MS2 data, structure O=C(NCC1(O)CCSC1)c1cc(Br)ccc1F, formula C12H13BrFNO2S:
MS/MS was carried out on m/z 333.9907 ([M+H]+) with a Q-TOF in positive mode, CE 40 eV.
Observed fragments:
strong (>30%): 99.0270
medium (5-30%): 200.9343 [C7H3BrFO+] 202.9377
weak (<5%): 200.9291 100.0254
CCS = 163.3
